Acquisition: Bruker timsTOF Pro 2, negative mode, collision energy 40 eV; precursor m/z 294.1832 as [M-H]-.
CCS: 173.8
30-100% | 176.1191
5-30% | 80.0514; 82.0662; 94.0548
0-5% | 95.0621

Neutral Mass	295.1896
Formula	C15H25N3O3
Groups	carboxylic acid; methoxy; tertiary amine; pyrrolidine; pyrazole
Smiles	COCC1(C(=O)O)CCCN1Cc1cn(C(C)C)nc1C
